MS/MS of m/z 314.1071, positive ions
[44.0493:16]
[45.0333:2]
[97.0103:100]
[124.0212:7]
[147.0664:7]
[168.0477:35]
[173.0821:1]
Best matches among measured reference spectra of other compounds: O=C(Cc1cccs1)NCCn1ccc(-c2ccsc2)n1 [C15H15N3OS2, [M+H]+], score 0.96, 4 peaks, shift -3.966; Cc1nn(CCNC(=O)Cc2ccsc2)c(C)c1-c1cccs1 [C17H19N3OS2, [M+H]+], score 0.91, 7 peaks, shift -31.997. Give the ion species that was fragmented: [M+H]+. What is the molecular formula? C15H15N5OS. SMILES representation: O=C(Cc1ccsc1)NCCn1ccc(-c2cnccn2)n1. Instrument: Orbitrap ID-X. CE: 60% (normalized).
